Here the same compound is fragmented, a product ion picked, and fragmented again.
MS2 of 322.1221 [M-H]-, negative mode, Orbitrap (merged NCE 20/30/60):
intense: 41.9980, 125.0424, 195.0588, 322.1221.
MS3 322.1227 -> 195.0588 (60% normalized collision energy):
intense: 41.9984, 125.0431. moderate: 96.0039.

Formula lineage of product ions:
C15H20N3O3S- -(C6H9NO2)-> C9H11N2OS-
Top-ranked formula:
C15H21N3O3S
Structure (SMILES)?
NC(=O)C1(O)CCN(C(=O)c2scnc2C2CCCC2)CC1
